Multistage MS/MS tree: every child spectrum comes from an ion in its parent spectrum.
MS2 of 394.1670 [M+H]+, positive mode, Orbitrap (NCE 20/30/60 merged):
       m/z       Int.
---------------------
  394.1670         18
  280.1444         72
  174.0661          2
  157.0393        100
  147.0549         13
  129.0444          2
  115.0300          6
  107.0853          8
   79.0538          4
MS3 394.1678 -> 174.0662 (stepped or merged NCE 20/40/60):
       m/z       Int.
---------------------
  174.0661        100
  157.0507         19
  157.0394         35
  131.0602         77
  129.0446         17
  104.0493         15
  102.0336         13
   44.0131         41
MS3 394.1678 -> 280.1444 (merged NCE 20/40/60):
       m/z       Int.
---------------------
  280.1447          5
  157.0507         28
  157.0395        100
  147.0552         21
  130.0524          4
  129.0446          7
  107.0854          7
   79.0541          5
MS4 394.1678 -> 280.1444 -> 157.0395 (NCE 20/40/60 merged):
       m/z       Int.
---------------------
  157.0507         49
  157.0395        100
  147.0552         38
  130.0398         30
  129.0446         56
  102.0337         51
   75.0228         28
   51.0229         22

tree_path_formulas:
C21H21FN5O2+ -(C12H13FN2O)-> C9H8N3O+
C21H21FN5O2+ -(C4H3FN2O)-> C17H18N3O+ -(C8H13N)-> C9H5N2O+
Elemental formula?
C21H20FN5O2
Any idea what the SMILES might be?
O=C(c1ccc2nccnc2c1)N1CC2CCCC2(COc2ncc(F)cn2)C1
